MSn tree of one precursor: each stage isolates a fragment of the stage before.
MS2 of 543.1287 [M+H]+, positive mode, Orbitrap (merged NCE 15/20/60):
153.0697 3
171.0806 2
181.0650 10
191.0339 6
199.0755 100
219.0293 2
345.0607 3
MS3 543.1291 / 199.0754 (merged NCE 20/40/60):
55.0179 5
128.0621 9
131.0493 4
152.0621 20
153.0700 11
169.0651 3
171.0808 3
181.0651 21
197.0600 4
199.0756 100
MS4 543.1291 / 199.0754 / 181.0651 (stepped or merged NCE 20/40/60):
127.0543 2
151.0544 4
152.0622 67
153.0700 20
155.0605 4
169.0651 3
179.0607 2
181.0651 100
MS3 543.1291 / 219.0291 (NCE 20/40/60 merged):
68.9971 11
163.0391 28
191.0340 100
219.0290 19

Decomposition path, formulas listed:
C30H23O10+, minus C17H12O8 gives C13H11O2+, minus H2O gives C13H9O+
C30H23O10+, minus C19H16O5 gives C11H7O5+
Formula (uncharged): C30H22O10. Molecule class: Chalcones and dihydrochalcones. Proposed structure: O=C(c1c(O)cc(O)cc1O)C(c1coc2cc(O)cc(O)c2c1=O)C(c1ccc(O)cc1)c1ccc(O)cc1. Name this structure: Chamaechromone. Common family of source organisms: Thymelaeaceae.
